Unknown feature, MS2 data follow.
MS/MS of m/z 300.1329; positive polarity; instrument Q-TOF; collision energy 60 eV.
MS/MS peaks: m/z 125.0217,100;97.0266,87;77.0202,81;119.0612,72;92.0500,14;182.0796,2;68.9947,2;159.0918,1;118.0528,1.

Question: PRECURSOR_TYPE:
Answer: [M+H]+
Question: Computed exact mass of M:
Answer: 299.1245
Question: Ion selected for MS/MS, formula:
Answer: C14H17F3N3O+
Question: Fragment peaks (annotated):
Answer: 125.0217 C4H4F3O+; 97.0266 C3H4F3+; 92.0500 C6H6N+; 77.0202 C3H3F2+
Question: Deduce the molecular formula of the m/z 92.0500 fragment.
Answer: C6H6N+
Question: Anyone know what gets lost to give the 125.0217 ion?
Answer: C10H13N3
Question: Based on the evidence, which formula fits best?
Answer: C14H16F3N3O
Question: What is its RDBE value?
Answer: 7
Question: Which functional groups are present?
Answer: amide, benzene ring, imidazole, trifluoromethyl
Question: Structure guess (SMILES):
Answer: O=C(CCC(F)(F)F)NCCCn1cnc2ccccc21
